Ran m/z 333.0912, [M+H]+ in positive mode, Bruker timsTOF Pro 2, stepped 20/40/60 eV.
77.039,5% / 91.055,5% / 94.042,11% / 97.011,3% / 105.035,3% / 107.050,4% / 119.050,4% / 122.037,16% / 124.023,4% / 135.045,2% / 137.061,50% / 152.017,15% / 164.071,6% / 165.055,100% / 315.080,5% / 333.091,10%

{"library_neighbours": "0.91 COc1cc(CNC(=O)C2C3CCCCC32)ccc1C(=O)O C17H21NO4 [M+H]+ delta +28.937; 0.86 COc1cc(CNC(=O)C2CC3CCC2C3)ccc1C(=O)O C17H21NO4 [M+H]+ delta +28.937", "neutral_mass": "332.0831", "candidate_formulas": "C14H10F2N6O2 (+1.8 ppm), C16H16N2O4S (+2.5 ppm), C12H16N2O9 (-5.0 ppm); 90 CHNOPSFCl formulas within 10 ppm", "formula": "C16H16N2O4S", "smiles": "COc1cc(CNC(=O)c2csc(C3CC3)n2)ccc1C(=O)O", "name": "4-{[(2-cyclopropyl-1,3-thiazol-4-yl)formamido]methyl}-2-methoxybenzoic acid"}
